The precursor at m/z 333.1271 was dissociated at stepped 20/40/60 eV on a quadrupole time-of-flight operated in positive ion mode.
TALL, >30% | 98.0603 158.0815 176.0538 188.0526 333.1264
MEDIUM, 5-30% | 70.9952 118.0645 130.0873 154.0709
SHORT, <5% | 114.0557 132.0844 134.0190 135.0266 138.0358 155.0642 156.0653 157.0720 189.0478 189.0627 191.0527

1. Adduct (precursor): [M+H]+
2. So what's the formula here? C17H20N2O3S
3. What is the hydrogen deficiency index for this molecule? 9
4. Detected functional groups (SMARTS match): ester; methoxy; tertiary amine; benzene ring; morpholine; thiazole
5. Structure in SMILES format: COC(=O)C1CN(Cc2cnc(-c3ccc(C)cc3)s2)CCO1
